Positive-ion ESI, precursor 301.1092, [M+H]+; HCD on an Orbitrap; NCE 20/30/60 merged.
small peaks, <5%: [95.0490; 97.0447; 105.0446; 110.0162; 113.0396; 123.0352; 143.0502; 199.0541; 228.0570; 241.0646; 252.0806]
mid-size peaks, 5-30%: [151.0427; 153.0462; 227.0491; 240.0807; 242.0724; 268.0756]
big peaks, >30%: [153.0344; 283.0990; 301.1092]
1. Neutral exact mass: 300.1023
2. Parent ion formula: C15H14FN4O2+
3. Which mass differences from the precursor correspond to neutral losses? H2O (water) to 283.0990
4. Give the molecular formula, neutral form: C15H13FN4O2
5. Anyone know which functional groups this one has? amide; methoxy; benzene ring; pyridine; aryl fluoride
6. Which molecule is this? 3-FLUORO-4-METHOXY-N-{3-METHYL-[1,2,4]TRIAZOLO[4,3-A]PYRIDIN-8-YL}BENZAMIDE
7. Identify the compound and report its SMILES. c1ccc(NC(=O)c2ccc(OC)c(F)c2)c2nnc(C)n12
